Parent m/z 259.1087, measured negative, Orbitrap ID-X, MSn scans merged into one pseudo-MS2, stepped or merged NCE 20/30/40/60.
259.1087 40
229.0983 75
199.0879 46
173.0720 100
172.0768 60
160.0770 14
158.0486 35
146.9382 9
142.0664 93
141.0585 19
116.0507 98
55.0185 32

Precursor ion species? [M-H]-. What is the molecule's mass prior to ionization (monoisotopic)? 260.1161. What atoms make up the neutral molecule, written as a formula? C14H16N2O3. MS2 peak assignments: 229.0983 C13H13N2O2-, 173.0720 C10H9N2O-, 172.0768 C11H10NO-, 142.0664 C10H8N-, 116.0507 C8H6N-. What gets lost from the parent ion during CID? CH2O (formaldehyde) to 229.0983. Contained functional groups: amide; lactam; benzene ring. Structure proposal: CN1Cc2c(NC(=O)C3(C)COC3)cccc2C1=O. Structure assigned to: 3-methyl-N-(2-methyl-1-oxo-2,3-dihydro-1H-isoindol-4-yl)oxetane-3-carboxamide.
